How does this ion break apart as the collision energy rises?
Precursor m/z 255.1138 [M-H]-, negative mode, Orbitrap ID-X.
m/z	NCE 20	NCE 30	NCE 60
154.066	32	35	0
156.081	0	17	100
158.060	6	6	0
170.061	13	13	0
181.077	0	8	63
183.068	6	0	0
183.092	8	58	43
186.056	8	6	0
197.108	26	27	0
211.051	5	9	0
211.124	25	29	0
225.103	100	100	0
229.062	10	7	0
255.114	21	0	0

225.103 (C14H13N2O-) dominates at low energy and 156.081 (C11H10N-) at high energy.
Question: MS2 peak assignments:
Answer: 225.103 C14H13N2O-, 211.124 C14H15N2-, 197.108 C13H13N2-, 183.092 C12H11N2-, 181.077 C12H9N2-, 170.061 C11H8NO-, 156.081 C11H10N-, 154.066 C11H8N-
Question: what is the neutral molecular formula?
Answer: C15H16N2O2
Question: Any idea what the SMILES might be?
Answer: CCN1CCc2nc3ccccc3c(C(=O)O)c2C1
